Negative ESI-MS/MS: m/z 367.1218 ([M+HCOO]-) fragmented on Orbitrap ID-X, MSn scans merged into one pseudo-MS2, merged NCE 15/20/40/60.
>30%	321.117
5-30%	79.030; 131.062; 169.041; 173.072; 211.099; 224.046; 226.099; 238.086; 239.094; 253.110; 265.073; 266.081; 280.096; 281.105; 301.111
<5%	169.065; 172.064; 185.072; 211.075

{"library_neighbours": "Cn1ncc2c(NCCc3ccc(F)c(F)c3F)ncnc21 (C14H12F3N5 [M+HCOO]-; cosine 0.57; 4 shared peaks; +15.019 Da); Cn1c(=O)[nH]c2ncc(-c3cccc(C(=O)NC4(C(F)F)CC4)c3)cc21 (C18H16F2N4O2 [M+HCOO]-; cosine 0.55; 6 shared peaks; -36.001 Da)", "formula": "C15H16F2N4O2", "fragments": "321.117 C15H15F2N4O2-; 239.094 C13H11N4O-; 173.072 C10H9N2O-", "rdbe": "9", "smiles": "CC(=O)Nc1cc(C(=O)Nc2cnn(C)c2C(F)F)ccc1C"}
